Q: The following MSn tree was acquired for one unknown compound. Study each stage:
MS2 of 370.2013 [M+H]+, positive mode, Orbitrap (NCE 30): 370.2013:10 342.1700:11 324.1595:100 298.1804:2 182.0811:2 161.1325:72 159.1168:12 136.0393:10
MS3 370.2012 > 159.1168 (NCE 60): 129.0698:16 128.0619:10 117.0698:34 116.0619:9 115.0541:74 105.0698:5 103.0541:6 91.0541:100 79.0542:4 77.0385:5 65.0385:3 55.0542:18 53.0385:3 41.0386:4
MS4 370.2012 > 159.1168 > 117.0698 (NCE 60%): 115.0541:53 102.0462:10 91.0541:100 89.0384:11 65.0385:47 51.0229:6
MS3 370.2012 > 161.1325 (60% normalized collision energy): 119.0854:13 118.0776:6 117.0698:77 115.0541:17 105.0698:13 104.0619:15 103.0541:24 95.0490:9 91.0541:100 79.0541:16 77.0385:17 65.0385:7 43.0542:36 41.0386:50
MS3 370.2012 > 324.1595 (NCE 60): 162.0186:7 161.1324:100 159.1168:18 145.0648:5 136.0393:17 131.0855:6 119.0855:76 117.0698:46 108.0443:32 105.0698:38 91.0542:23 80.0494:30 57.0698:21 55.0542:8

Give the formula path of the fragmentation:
C22H28NO4+ -(C10H13NO4)-> C12H15+ -(C3H6)-> C9H9+
C22H28NO4+ -(C10H11NO4)-> C12H17+
C22H28NO4+ -(C2H6O)-> C20H22NO3+
- Formula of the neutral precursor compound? C22H27NO4
- Which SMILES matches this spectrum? CCOC(=O)c1cc(NC(=O)C(C)c2ccc(CC(C)C)cc2)ccc1O
